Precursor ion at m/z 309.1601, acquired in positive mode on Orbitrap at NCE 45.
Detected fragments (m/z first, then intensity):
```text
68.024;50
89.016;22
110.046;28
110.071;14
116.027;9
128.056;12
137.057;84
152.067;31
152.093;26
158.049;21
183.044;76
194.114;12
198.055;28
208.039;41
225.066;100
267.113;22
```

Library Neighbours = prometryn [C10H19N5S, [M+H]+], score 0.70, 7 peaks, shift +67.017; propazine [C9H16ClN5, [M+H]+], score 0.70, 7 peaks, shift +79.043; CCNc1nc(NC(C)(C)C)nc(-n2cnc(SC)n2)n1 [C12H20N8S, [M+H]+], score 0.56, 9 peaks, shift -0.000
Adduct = [M+H]+
Neutral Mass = 308.1532
Candidate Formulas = C10H22FN6O2P (+0.8 ppm), C12H20N8S (-1.1 ppm), C14H23F3N2S (-1.9 ppm), C13H26Cl2N4 (-2.0 ppm), C9H18F2N8O2 (+2.4 ppm); 15 CHNOPSFCl formulas within 5 ppm
Formula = C12H20N8S
Fragments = 225.066 C6H9N8S+, 208.039 C6H6N7S+, 68.024 C2H2N3+
Class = Triazines / Aminotriazines
Name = 6-[3-(METHYLSULFANYL)-1H-1,2,4-TRIAZOL-1-YL]-N2,N4-BIS(PROPAN-2-YL)-1,3,5-TRIAZINE-2,4-DIAMINE
Smiles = n1c(SC)ncn1-c1nc(NC(C)C)nc(NC(C)C)n1
